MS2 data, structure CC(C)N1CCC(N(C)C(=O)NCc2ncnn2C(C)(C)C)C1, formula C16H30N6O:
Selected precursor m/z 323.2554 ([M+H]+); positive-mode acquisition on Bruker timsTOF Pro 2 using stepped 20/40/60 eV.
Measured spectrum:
143.155/100 323.256/25 125.046/23 112.112/19 70.065/18 82.040/16
99.056/9 181.108/3
CCS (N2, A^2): 182.4
